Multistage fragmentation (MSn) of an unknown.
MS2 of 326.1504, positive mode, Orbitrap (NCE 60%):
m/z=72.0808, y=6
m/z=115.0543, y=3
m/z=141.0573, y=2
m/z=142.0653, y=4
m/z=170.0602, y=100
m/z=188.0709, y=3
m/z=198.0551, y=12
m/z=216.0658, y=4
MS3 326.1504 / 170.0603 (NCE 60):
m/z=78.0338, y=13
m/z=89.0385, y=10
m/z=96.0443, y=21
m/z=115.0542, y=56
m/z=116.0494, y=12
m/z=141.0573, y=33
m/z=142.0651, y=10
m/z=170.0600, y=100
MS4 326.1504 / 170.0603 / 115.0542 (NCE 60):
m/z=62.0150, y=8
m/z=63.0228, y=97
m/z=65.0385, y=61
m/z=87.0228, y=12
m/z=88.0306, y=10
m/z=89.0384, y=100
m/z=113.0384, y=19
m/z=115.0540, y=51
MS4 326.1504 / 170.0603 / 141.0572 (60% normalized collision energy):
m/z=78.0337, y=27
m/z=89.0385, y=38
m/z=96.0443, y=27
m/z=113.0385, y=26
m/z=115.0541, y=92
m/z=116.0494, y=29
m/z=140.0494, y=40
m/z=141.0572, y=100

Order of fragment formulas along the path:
C18H20N3O3+, minus C7H12N2O2 gives C11H8NO+, minus C2HNO gives C9H7+
C18H20N3O3+, minus C7H12N2O2 gives C11H8NO+, minus CHO gives C10H7N+
Adduct: [M+H]+
Formula: C18H19N3O3
Smiles: CC1CN(C(=O)c2cccc(Oc3ccccn3)c2)CC(=O)N1C
